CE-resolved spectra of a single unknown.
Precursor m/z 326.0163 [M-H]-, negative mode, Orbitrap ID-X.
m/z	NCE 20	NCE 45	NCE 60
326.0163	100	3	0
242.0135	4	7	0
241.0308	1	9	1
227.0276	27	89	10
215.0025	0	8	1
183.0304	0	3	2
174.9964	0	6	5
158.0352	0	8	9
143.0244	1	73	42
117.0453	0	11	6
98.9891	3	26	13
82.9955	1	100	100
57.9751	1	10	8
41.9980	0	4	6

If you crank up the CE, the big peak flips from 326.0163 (C14H8N5OS2-) to 82.9955 (C4H3S-).
Q: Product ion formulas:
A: 82.9955 C4H3S-
Q: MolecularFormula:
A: C14H9N5OS2
Q: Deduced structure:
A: O=C(Nc1ccc(-c2nn3cnnc3s2)cc1)c1cccs1
